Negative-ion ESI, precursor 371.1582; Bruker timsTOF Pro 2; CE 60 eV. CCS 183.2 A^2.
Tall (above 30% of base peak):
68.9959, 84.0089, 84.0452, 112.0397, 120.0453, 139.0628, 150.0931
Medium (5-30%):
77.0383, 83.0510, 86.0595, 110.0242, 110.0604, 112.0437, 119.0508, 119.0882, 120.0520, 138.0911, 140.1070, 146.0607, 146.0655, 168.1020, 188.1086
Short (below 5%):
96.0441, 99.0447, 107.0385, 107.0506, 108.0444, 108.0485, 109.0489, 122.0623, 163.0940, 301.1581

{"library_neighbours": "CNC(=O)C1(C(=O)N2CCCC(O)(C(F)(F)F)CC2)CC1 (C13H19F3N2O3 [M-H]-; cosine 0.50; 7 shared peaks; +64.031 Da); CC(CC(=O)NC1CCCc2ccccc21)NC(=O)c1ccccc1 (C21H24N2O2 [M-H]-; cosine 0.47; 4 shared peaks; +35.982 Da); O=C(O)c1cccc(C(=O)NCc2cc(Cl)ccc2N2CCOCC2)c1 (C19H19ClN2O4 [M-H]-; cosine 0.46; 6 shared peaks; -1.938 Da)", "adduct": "[M-H]-", "formula": "C18H23F3N2O3", "smiles": "c1ccccc1C(=O)N1CCCC(C(=O)NC(CC)C(O)C(F)(F)F)C1"}
